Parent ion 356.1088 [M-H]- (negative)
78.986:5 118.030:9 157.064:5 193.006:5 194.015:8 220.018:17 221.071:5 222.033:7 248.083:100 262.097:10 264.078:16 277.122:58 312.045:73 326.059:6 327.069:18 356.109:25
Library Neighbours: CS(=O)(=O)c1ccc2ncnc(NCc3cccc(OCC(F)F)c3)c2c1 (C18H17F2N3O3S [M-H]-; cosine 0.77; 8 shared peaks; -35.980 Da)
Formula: C18H19N3O3S
Fragments: 327.069 C16H13N3O3S-; 312.045 C15H10N3O3S-; 277.122 C17H15N3O-; 262.097 C16H12N3O-; 248.083 C15H10N3O-; 220.018 C9H6N3O2S-; 194.015 C8H6N2O2S-; 118.030 C7H4NO-
Smiles: n1cnc2ccc(S(C)(=O)=O)cc2c1NCc1cccc(OCC)c1
Instrument: Bruker timsTOF Pro 2
Collision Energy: 40 eV
Ccs: 187.4
